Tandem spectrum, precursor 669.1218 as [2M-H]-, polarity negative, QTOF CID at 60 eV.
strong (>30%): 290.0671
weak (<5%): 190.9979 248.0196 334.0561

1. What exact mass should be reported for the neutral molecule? 335.0639
2. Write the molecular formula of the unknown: C13H15F2NO5S
